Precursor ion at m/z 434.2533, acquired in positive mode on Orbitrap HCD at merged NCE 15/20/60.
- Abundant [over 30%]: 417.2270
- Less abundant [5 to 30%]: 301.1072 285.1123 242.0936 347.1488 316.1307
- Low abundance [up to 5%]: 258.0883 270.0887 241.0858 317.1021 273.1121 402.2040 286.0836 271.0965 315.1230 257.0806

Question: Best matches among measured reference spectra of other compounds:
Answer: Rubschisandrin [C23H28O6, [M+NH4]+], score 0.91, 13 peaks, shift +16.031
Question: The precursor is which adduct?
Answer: [M+NH4]+
Question: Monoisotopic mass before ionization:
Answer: 416.2199
Question: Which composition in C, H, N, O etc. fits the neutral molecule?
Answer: C24H32O6
Question: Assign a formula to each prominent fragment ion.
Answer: 417.2270 C24H33O6+, 301.1072 C17H17O5+, 285.1123 C17H17O4+
Question: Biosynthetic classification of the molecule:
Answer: Shikimates and Phenylpropanoids; Lignans; Dibenzocyclooctadienes lignans
Question: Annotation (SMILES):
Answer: COc1cc2c(c(OC)c1OC)-c1c(cc(OC)c(OC)c1OC)CC(C)C(C)C2
Question: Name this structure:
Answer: schisandrin A
Question: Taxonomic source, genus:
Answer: Schisandra
